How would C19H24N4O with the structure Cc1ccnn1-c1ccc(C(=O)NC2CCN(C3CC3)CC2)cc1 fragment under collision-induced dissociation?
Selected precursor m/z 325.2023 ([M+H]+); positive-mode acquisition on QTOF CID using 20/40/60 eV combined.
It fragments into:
89.0387 3 C7H5+
90.0348 3 C6H4N+
103.0545 2
116.0499 17 C8H6N+
124.1124 14 C8H14N+
128.0625 3
130.0657 8 C9H8N+
142.0532 3 C9H6N2+
155.0611 3 C10H7N2+
156.0684 4 C10H8N2+
157.0764 19 C10H9N2+
185.0716 100 C11H9N2O+
325.2028 58 C19H25N4O+
Collision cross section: 186.7
